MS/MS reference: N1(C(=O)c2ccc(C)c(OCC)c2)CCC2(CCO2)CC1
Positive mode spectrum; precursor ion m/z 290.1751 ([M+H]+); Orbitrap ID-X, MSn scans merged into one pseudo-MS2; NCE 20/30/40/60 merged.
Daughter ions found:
strong (>30%): 163.0755 290.1757
medium (5-30%): 65.0385 78.0464 79.0543 91.0543 95.0492 110.0965 135.0444 153.0913
weak (<5%): 77.0386 81.0699 105.0701 106.0414 107.0493 109.0650 115.0544 125.0599 260.1650
